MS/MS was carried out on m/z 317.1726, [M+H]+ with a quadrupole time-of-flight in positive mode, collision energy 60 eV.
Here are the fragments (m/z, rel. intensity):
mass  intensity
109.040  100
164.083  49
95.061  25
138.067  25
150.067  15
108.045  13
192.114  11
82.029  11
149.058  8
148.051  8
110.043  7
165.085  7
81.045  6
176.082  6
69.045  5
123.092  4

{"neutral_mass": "316.1648", "candidate_formulas": "C15H20N6O2 (+1.7 ppm), C19H24O4 (-6.8 ppm), C9H25ClN6O4 (+8.7 ppm); 32 CHNOPSFCl formulas within 10 ppm", "formula": "C15H20N6O2", "precursor_ion": "C15H21N6O2+", "fragments": "192.114 C10H14N3O+; 164.083 C8H10N3O+; 150.067 C7H8N3O+; 148.051 C7H6N3O+; 138.067 C6H8N3O+; 109.040 C5H5N2O+; 95.061 C5H7N2+; 81.045 C4H5N2+", "rdbe": "9", "groups": "amide; methoxy; piperidine; pyrazole; pyrimidine", "smiles": "CNC(=O)c1ccn(C2CCCN(c3nccc(OC)n3)C2)n1"}
